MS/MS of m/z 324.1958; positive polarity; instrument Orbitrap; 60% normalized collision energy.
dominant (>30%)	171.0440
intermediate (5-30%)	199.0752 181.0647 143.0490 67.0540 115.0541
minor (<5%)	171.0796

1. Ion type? [M+H]+
2. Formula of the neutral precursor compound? C21H25NO2
3. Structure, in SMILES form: CCOc1ccc2ccccc2c1C(=O)NCCC1=CCCCC1
